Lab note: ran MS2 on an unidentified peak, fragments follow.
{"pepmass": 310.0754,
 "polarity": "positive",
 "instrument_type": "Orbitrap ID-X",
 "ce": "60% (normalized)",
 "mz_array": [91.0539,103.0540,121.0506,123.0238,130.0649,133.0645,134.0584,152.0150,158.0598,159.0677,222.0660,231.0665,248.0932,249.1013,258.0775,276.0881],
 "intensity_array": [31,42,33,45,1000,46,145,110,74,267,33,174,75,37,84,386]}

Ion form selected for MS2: [M+H]+. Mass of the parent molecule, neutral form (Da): 309.0684. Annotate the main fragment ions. 159.0677 C10H9NO+, 158.0598 C10H8NO+, 152.0150 C5H4N4S+, 130.0649 C9H8N+, 121.0506 C5H5N4+. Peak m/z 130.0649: C9H8N+. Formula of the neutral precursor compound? C15H11N5OS. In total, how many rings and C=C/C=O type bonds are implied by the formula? 13. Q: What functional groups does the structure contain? phenol; thioether; benzene ring; pyridine; imidazole; pyrimidine. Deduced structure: Oc1cc(CSc2ncnc3nc[nH]c23)c2ccccc2n1.
